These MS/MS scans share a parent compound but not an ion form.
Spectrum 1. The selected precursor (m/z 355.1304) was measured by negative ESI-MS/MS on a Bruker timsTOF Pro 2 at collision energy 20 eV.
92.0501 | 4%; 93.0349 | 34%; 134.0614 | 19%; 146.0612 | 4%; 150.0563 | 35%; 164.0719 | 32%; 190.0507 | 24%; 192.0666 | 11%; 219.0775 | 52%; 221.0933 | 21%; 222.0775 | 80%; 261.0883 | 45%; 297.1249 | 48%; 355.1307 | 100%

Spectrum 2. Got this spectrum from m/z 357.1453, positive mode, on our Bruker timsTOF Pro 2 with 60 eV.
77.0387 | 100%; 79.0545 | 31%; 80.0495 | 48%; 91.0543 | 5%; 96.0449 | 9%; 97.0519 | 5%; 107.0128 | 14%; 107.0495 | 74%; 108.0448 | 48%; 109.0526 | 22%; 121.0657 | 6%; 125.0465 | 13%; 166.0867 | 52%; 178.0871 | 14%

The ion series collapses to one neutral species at 356.1377 from 355.1304 as [M-H]-, 356.1380 from 357.1453 as [M+H]+.
1. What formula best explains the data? C19H20N2O5
2. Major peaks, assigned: from the [M+H]+ precursor, 166.0867 C9H12NO2+, 108.0448 C6H6NO+, 107.0495 C7H7O+, 80.0495 C5H6N+, 77.0387 C6H5+
3. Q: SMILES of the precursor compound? O=C(COc1ccccc1)NCC(=O)Nc1ccc2c(c1)OCCCO2
